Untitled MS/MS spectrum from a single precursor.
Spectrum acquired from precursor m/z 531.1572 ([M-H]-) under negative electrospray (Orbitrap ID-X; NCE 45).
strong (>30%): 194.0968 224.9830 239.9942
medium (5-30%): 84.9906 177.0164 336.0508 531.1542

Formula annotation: C27H27F3N2O4S
Name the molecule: SMAP-2
Resolved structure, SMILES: O=S(=O)(NC1CCCC(N2c3ccccc3CCc3ccccc32)C1O)c1ccc(OC(F)(F)F)cc1
